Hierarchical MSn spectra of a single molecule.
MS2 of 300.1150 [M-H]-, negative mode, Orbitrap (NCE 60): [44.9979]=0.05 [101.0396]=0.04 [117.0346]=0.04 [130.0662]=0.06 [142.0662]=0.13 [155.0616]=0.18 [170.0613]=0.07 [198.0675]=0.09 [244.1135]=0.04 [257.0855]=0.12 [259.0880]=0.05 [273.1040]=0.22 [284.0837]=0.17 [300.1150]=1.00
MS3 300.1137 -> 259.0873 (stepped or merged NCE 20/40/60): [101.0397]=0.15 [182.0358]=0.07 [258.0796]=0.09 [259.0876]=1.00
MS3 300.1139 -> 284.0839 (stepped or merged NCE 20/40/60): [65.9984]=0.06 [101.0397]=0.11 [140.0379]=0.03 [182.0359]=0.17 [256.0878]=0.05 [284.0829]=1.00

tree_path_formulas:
C19H14N3O- -(C2H3N)-> C17H11N2O-
C19H14N3O- -(CH4)-> C18H10N3O-
{"formula": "C19H15N3O", "smiles": "Cc1[nH]n2c(=O)cc(-c3ccccc3)nc2c1-c1ccccc1"}
